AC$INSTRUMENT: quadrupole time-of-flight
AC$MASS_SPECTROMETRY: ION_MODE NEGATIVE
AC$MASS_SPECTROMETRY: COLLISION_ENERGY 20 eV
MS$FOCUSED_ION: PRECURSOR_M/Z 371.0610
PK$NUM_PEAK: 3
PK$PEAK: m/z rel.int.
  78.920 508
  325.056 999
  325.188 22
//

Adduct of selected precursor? [M+HCOO]-. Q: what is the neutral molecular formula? C14H19BrN2O2. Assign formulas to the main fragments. 325.056 C14H18BrN2O2-; 78.920 Br-. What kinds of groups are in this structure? amide; benzene ring; aryl bromide. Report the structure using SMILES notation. CCC(Cc1ccccc1Br)C(=O)NCCC(N)=O. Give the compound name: 2-[(2-bromophenyl)methyl]-N-(2-carbamoylethyl)butanamide.
